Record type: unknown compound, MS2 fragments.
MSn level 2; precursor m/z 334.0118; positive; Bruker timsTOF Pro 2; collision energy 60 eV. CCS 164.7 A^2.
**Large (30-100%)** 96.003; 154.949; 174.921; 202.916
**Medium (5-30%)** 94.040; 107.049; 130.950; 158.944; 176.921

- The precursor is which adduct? [M+H]+
- What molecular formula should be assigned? C12H16BrNO3S
- Unsaturation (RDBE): 5
- 2D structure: CC(CS(=O)(=O)c1ccc(Br)cc1)C(=O)N(C)C
